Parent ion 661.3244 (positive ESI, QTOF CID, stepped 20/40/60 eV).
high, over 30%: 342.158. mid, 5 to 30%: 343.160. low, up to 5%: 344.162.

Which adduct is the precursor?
[2M+Na]+
Calculate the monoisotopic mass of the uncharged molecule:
319.1685
Identify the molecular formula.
C20H21N3O
